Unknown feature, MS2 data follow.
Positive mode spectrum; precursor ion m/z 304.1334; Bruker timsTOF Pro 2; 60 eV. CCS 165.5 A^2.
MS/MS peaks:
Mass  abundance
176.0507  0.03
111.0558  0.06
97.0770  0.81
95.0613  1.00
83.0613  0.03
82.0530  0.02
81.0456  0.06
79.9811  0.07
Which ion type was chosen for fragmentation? [M+H]+
Top-ranked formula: C12H21N3O4S
Groups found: carboxylic acid, sulfonamide, pyrazole
Putative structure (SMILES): Cc1cnn(C)c1S(=O)(=O)NC(CC(=O)O)C(C)(C)C
